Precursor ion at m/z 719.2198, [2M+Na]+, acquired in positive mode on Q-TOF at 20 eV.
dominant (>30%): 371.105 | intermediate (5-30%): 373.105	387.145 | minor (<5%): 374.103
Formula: C17H20N2O4S
